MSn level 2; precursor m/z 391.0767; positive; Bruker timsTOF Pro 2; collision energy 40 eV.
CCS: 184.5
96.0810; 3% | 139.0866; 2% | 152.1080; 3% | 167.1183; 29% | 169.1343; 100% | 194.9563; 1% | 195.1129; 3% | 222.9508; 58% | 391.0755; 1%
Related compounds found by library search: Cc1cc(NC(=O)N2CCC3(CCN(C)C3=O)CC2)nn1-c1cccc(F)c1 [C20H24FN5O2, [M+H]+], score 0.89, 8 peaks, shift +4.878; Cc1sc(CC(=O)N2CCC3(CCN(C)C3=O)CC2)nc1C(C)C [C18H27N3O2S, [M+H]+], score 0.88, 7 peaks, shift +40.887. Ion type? [M+H]+. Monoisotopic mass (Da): 390.0691. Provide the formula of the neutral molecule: C17H19BrN4O2. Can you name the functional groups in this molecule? amide; lactam; pyridine; piperidine; aryl bromide. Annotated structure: CN1CCC2(CCN(C(=O)c3c[nH]c4ncc(Br)cc34)CC2)C1=O.
